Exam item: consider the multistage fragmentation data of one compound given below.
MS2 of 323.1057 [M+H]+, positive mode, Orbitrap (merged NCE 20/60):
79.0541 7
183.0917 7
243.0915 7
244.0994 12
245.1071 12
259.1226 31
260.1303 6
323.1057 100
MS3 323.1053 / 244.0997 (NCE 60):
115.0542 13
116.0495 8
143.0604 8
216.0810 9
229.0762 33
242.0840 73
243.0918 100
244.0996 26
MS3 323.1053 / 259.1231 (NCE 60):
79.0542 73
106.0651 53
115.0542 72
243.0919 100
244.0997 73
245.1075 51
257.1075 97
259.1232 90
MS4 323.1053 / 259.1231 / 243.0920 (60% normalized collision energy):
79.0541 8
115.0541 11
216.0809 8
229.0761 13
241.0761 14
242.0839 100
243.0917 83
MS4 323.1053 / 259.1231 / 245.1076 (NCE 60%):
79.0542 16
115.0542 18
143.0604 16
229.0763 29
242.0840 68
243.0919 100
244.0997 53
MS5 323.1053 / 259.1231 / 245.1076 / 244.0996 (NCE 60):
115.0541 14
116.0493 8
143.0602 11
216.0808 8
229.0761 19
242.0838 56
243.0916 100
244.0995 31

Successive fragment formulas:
C18H16ClN4+, minus CH4ClN2 gives C17H12N2+
formula: C18H15ClN4
smiles: Cc1cc2c(cc1Cl)Nc1cc(-c3ccccc3)nnc1N2C
